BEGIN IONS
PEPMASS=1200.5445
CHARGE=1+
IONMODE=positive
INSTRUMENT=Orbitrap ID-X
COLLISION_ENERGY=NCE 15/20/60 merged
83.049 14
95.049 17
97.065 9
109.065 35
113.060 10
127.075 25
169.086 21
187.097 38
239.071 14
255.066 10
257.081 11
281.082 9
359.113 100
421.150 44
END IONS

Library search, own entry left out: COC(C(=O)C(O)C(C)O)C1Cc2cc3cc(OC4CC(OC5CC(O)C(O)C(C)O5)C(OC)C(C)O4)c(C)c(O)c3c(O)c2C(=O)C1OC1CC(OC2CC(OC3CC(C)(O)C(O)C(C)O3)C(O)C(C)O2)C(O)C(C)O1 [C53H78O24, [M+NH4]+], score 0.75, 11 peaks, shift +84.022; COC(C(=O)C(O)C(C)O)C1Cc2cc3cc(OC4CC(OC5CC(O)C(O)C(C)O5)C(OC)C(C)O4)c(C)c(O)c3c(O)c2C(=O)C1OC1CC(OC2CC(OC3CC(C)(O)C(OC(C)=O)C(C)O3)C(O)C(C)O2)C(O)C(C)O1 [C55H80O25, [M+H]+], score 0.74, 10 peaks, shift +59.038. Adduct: [M+NH4]+. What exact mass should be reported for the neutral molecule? 1182.5094. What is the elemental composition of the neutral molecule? C57H82O26. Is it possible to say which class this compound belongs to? Organic oxygen compounds > Organooxygen compounds > Carbohydrates and carbohydrate conjugates. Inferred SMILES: COC(C(=O)C(O)C(C)O)C1Cc2cc3cc(OC4CC(OC5CC(O)C(OC)C(C)O5)C(OC(C)=O)C(C)O4)c(C)c(O)c3c(O)c2C(=O)C1OC1CC(OC2CC(OC3CC(C)(O)C(OC(C)=O)C(C)O3)C(O)C(C)O2)C(O)C(C)O1. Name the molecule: chromomycin a3. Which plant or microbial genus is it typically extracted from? Streptomyces.
